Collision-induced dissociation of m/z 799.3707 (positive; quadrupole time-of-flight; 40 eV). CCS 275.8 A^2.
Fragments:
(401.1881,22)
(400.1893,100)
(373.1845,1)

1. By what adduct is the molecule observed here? [2M+H]+
2. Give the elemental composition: C22H21N7O
3. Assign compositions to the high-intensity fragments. 400.1893 C22H22N7O+
